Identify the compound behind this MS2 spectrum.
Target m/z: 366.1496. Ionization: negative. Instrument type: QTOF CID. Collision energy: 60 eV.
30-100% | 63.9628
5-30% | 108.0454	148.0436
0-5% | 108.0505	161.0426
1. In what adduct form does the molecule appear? [M-H]-
2. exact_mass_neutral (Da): 367.1566
3. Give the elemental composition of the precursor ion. C17H24N3O4S-
4. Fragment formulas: 148.0436 C5H10NO2S-, 108.0454 C6H6NO-, 63.9628 O2S-
5. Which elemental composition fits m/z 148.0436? C5H10NO2S-
6. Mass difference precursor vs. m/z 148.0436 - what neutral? C12H14N2O2
7. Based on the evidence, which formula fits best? C17H25N3O4S
8. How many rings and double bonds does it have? 7
9. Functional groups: amide, methoxy, sulfonamide, pyridine, piperidine
10. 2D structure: COc1ccc(C(=O)N2CCCC(S(=O)(=O)NC3CCCC3)C2)cn1
